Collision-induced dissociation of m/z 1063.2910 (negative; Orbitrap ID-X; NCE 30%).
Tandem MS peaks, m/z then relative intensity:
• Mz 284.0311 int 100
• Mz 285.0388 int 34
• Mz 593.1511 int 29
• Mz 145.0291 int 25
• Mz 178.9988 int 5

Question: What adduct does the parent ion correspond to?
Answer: [M-H]-
Question: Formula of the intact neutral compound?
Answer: C48H56O27
Question: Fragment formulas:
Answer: 593.1511 C27H29O15-; 145.0291 C9H5O2-
Question: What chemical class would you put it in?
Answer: Flavonoids / Flavonoid glycosides
Question: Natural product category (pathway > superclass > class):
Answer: Shikimates and Phenylpropanoids > Flavonoids > Flavonols
Question: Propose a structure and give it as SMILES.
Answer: c1(O)ccc(C=CC(=O)OC2C(Oc3cc(O)c4c(=O)c(OC5OC(CO)C(O)C(O)C5OC5OC(C)C(O)C(O)C5O)c(-c5ccc(O)cc5)oc4c3)OC(CO)C(O)C2OC2OC(CO)C(O)C(O)C2O)cc1
Question: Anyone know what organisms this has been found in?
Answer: Allium ursinum
